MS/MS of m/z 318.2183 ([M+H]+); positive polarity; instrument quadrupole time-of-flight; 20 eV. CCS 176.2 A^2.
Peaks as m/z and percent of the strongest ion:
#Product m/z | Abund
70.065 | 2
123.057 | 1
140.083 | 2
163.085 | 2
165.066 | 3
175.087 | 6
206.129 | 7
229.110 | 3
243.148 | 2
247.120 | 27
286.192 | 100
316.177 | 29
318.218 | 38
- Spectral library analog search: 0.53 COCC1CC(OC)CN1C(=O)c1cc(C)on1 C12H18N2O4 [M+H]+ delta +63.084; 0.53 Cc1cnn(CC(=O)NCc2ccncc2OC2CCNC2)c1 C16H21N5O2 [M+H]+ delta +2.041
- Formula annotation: C18H27N3O2
- Neutral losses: CH4O (methanol) to 286.192
- Deduced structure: COC1(CN2CCCN(C(=O)c3ccncc3)CC2)CCCC1
- Structure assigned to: 1-[(1-methoxycyclopentyl)methyl]-4-(pyridine-4-carbonyl)-1,4-diazepane
